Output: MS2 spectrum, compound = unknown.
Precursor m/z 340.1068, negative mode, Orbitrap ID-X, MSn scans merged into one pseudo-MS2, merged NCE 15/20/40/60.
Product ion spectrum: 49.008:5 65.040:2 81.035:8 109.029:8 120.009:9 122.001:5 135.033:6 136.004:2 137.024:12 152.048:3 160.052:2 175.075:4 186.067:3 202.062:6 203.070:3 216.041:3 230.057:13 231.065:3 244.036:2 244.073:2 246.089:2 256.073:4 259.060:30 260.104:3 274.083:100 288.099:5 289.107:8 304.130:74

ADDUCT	[M+Cl]-
NEUTRAL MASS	305.1376
PRECURSOR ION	C15H19ClN3O4-
FRAGMENTS	304.130 C15H18N3O4-; 289.107 C14H15N3O4-; 288.099 C14H14N3O4-; 274.083 C13H12N3O4-; 256.073 C13H10N3O3-
NEUTRAL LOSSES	ClH (hydrogen chloride) to 304.130
FORMULA	C15H19N3O4
RDBE	8
GROUPS	amide; methoxy; benzene ring; pyrazole
SMILES	C(=O)(Nc1cc(C)nn1C)c1cc(OC)c(OC)c(OC)c1
NAME	N-(1,3-dimethyl-1H-pyrazol-5-yl)-3,4,5-trimethoxybenzamide
